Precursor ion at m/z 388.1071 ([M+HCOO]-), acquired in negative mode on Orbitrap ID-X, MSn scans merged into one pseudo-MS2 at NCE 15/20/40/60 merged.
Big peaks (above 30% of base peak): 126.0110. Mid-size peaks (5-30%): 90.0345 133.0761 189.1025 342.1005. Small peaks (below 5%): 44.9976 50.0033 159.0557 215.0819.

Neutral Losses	CH2O2 (formic acid from the adduct) to 342.1005
Formula	C18H18ClN3O2
Smiles	O=C(Nc1cccc(N2CCCCC2=O)c1)Nc1ccccc1Cl
